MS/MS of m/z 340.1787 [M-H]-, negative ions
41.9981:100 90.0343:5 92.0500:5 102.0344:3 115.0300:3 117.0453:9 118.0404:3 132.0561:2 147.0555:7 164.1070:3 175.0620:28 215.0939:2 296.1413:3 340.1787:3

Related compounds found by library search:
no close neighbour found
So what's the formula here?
C18H23N5O2
Anyone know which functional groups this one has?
amide; lactam; benzene ring
Q: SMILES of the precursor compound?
Cn1nnc2cc(C(=O)NC3CC(=O)N(C4CCCCC4)C3)ccc21
Instrument:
Orbitrap ID-X
Which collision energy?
NCE 45
